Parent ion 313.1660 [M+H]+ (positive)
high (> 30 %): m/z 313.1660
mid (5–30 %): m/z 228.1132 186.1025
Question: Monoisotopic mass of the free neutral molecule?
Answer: 312.1586
Question: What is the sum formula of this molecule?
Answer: C17H20N4O2
Question: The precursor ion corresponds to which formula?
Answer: C17H21N4O2+
Question: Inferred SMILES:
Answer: Cc1nc2ccccc2nc1N1CCOC(C(=O)NC2CC2)C1
Question: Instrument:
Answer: Orbitrap ID-X
Question: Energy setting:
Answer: NCE 20%
